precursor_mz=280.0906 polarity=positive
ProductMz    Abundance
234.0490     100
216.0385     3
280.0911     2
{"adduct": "[M+H]+", "neutral_mass": "279.0831", "formula": "C10H12F3N3O3", "smiles": "CCOC(=O)c1cn(C)nc1NC(=O)CC(F)(F)F", "name": "ethyl 1-methyl-3-(3,3,3-trifluoropropanamido)-1H-pyrazole-4-carboxylate", "instrument": "Bruker timsTOF Pro 2", "collision_energy": "20 eV", "ccs": "157.0"}
